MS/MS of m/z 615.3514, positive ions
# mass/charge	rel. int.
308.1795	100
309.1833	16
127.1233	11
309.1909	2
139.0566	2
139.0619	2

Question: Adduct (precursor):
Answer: [2M+H]+
Question: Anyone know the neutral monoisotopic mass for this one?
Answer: 307.1718
Question: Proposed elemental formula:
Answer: C16H25N3OS
Question: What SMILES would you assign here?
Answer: Cc1cc(C(C)NC(=O)N2CCN3CCC2CC3)c(C)s1
Question: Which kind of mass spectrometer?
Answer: Bruker timsTOF Pro 2
Question: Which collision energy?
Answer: 40 eV
Question: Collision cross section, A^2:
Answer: 250.0
